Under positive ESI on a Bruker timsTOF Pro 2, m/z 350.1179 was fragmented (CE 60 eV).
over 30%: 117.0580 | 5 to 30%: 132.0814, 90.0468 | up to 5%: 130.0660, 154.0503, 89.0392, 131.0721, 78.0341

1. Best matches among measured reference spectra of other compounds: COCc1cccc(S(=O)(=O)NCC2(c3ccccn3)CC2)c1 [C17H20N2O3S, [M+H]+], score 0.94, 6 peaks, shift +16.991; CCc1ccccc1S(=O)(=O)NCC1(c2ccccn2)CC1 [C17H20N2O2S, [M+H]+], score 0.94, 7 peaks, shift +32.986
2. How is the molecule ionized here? [M+H]+
3. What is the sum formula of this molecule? C16H19N3O4S
4. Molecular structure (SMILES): COC(=O)c1cc(S(=O)(=O)NCC2(c3ccccn3)CC2)cn1C
5. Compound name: methyl 1-methyl-4-({[1-(pyridin-2-yl)cyclopropyl]methyl}sulfamoyl)-1H-pyrrole-2-carboxylate
